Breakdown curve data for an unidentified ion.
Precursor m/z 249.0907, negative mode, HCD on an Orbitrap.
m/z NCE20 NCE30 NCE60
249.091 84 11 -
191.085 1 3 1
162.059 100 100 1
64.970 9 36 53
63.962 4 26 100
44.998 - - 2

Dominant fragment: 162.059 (C6H12NO2S-) at low energy, 63.962 (O2S-) at high energy.
{"adduct": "[M-H]-", "fragments": "162.059 C6H12NO2S-; 64.970 HO2S-; 63.962 O2S-", "formula": "C9H18N2O4S", "smiles": "CC1CCCCN1S(=O)(=O)N(C)CC(=O)O"}
